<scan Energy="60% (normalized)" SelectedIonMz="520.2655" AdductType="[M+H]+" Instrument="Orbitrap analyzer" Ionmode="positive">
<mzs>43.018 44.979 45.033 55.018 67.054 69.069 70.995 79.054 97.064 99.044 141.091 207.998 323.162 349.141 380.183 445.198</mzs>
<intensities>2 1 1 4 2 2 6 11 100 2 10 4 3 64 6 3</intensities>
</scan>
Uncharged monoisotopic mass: 519.2594
Molecular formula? C27H33N7O4
Which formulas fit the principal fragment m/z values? 380.183 C19H22N7O2+, 349.141 C18H17N6O2+, 141.091 C8H13O2+, 97.064 C6H9O+, 79.054 C6H7+
Assigned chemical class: Benzenoids > Benzene and substituted derivatives > N-phenylureas
Suggested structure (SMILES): CNC(=O)Nc1ccc(-c2nc(N3CC4CCC(C3)O4)c3cnn(C4CCC5(CC4)OCCO5)c3n2)cc1
